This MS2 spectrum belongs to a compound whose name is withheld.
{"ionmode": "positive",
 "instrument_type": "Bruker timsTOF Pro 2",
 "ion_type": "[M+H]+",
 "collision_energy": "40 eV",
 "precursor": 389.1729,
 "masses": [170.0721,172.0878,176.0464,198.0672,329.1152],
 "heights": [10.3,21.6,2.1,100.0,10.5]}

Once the [M+H]+ adduct is accounted for, M = 389.1729 - 1.0073 = 388.1656 Da.
Accurate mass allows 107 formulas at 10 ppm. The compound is C21H20N6O2 (+2.2 ppm, 15 rings plus double bonds).
Which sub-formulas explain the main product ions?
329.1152 C18H13N6O+, loss of C3H8O
198.0672 C11H8N3O+, loss of C10H13N3O
172.0878 C10H10N3+, loss of C11H11N3O2
170.0721 C10H8N3+, loss of C11H13N3O2
Which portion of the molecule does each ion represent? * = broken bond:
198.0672 *C(=O)c1ccc(Nc2ncccn2)cc1
172.0878 *c1ccc(Nc2ncccn2)cc1
170.0721 *c1ccc(Nc2ncccn2)cc1
Compound: N-[3-(furan-2-yl)-1-(propan-2-yl)-1H-pyrazol-5-yl]-4-[(pyrimidin-2-yl)amino]benzamide. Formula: C21H20N6O2. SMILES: CC(C)n1nc(-c2ccco2)cc1NC(=O)c1ccc(Nc2ncccn2)cc1.
